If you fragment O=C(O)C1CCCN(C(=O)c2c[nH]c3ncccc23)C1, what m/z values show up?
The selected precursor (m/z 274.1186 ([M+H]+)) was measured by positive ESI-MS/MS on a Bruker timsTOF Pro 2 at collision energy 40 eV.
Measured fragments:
{274.1195, 7.6}
{147.0559, 100.0}
{145.0402, 30.3}
{128.0709, 14.4}
{119.0610, 90.6}
{118.0528, 5.4}
{117.0447, 4.7}
{110.0603, 4.6}
{92.0498, 7.6}
{84.0810, 12.6}
{82.0657, 2.7}
